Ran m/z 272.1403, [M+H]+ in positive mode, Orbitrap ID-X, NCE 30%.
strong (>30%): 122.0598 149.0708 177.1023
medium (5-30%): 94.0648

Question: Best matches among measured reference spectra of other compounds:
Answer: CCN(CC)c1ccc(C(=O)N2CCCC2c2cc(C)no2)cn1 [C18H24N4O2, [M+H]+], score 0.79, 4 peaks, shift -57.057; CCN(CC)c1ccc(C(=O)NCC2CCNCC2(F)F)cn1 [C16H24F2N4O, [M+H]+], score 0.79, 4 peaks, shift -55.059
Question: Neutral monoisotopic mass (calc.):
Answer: 271.1321
Question: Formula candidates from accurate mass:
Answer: C10H20F3N3S (+0.1 ppm), C13H22NO3P (-2.6 ppm), C14H22ClNO2 (-3.3 ppm), C15H17N3O2 (+3.5 ppm), C9H19F2N3O4 (-4.9 ppm); 9 CHNOPSFCl formulas within 5 ppm
Question: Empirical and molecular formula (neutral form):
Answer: C15H17N3O2
Question: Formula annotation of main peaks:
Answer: 177.1023 C10H13N2O+; 149.0708 C8H9N2O+; 122.0598 C7H8NO+; 94.0648 C6H8N+
Question: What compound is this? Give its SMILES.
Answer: CCN(C(=O)c1oc(C2CC2)nc1C)c1ccncc1
